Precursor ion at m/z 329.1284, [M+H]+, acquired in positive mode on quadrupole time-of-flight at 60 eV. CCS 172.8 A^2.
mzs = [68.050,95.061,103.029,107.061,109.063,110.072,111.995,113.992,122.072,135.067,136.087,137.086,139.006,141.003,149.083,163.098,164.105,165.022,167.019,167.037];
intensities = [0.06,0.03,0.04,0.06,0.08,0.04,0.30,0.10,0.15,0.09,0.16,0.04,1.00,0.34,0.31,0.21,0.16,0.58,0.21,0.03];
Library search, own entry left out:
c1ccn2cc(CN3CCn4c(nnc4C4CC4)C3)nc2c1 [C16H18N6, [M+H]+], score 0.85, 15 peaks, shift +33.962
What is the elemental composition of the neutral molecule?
C16H17ClN6
What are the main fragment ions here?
165.022 C8H6ClN2+; 164.105 C8H12N4+; 163.098 C8H11N4+; 136.087 C7H10N3+; 135.067 C6H7N4+; 122.072 C6H8N3+; 109.063 C5H7N3+; 107.061 C6H7N2+
Calc. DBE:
11
Structural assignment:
Clc1ccc2nc(CN3CCn4c(nnc4C4CC4)C3)cn2c1
